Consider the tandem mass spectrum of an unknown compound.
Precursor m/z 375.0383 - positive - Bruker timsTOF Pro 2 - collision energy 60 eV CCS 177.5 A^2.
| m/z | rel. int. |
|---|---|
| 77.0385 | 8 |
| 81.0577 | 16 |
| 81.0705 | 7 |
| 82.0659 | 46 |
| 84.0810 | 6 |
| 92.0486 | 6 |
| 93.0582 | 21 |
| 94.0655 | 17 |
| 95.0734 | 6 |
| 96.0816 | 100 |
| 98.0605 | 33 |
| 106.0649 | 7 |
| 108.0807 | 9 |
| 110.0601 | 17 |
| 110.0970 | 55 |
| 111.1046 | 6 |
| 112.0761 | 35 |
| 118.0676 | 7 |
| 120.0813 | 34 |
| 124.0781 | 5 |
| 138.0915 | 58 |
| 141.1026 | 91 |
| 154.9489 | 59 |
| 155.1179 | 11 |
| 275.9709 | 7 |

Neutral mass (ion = [M+H]+): 375.0383 - 1.0073 = 374.0310 Da.
The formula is C14H19BrN2O3S (+2.8 ppm, RDBE 6).
Explaining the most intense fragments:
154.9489 C6H4Br+, loss of C8H16N2O3S
141.1026 C7H13N2O+, loss of C7H7BrO2S
138.0915 C8H12NO+, loss of C6H8BrNO2S
120.0813 C8H10N+, loss of C6H10BrNO3S
112.0761 C6H10NO+, loss of C8H10BrNO2S
110.0970 C7H12N+, loss of C7H8BrNO3S
98.0605 C5H8NO+, loss of C9H12BrNO2S
96.0816 C6H10N+, loss of C8H10BrNO3S
82.0659 C5H8N+, loss of C9H12BrNO3S
Substructures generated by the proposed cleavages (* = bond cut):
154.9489 *c1ccc(Br)cc1
141.1026 *CN1CCC(C(N)=O)CC1
138.0915 *CCN1CCC(C(*)=O)CC1
110.0970 *CCN1CCC(*)CC1
Name: 1-[2-(4-bromobenzenesulfonyl)ethyl]piperidine-4-carboxamide; Formula: C14H19BrN2O3S; SMILES: NC(=O)C1CCN(CCS(=O)(=O)c2ccc(Br)cc2)CC1
